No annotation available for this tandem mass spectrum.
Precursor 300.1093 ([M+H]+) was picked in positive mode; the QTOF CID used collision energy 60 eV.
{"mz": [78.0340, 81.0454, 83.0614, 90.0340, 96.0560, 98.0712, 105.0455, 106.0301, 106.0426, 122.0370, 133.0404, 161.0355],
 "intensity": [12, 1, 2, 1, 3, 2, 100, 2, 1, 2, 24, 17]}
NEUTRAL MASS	299.1018
PRECURSOR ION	C14H14N5O3+
FRAGMENTS	133.0404 C7H5N2O+; 105.0455 C6H5N2+; 78.0340 C5H4N+
FORMULA	C14H13N5O3
RDBE	11
GROUPS	lactam; benzene ring; imidazole
SMILES	O=C1CCC(c2noc(-c3cccc4[nH]c(=O)[nH]c34)n2)CN1
